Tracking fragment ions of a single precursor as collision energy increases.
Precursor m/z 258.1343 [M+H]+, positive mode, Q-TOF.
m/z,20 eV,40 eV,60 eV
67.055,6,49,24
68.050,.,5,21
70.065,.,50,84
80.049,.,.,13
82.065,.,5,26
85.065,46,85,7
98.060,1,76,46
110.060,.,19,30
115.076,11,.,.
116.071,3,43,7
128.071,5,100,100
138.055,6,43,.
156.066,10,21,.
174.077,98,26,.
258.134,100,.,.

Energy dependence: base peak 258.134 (C12H20NO5+) at low CE -> 128.071 (C6H10NO2+) at high CE.
- Elemental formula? C12H19NO5
- Give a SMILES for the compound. C1CCC(COCC(=O)N2CCC(C(=O)O)C2)O1
